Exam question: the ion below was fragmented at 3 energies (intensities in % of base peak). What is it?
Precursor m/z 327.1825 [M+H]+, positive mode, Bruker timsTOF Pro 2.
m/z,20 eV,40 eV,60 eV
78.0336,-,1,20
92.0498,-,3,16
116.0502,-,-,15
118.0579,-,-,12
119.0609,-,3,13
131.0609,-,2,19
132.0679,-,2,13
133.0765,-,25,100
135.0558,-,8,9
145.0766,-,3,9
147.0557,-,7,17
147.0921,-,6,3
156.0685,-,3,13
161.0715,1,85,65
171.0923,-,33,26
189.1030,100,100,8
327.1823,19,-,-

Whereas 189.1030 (C11H13N2O+) is the most intense fragment under gentle conditions, 133.0765 (C8H9N2+) prevails under harsh ones.
fragments	189.1030 C11H13N2O+; 171.0923 C11H11N2+; 161.0715 C9H9N2O+; 156.0685 C10H8N2+; 147.0557 C8H7N2O+; 133.0765 C8H9N2+; 132.0679 C8H8N2+; 131.0609 C8H7N2+
formula	C18H22N4O2
smiles	COc1ncc(C)cc1NC(=O)c1cccnc1N1CCCCC1
name	N-(2-methoxy-5-methylpyridin-3-yl)-2-(piperidin-1-yl)pyridine-3-carboxamide
